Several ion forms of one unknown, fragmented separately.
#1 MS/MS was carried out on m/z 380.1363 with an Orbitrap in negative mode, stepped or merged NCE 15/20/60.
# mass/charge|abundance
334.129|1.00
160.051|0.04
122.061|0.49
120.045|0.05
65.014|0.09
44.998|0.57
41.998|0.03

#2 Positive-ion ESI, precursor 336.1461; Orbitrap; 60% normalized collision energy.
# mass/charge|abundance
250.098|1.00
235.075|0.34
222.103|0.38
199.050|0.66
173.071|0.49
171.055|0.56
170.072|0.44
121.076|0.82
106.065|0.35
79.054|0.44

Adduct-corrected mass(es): 335.1381 from 380.1363 as [M+HCOO]-; 335.1388 from 336.1461 as [M+H]+.
1. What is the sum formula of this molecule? C18H17N5O2
2. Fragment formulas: from the [M+H]+ precursor, 171.055 C10H7N2O+, 170.072 C10H8N3+, 106.065 C7H8N+, 79.054 C6H7+
3. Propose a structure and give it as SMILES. Cc1ccc(O)cc1Nc1ccnc(Nc2cccc(C(N)=O)c2)n1
4. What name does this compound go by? Lck inhibitor 2
